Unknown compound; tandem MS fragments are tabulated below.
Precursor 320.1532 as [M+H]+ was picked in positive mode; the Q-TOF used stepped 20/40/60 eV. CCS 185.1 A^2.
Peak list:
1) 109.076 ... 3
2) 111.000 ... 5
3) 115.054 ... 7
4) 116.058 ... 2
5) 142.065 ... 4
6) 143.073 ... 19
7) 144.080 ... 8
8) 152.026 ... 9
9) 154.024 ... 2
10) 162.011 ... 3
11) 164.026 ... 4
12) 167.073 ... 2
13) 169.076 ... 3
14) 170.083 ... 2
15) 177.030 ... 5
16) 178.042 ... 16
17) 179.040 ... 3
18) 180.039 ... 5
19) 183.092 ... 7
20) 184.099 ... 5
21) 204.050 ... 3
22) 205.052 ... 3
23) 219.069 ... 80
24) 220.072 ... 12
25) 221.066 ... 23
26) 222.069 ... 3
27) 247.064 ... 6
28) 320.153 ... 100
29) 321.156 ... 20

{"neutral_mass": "319.1451", "precursor_ion": "C17H23ClN3O+", "formula": "C17H22ClN3O", "smiles": "c1(C)c(CC(=O)NCC(C)C)c(C)nn1-c1ccc(Cl)cc1"}
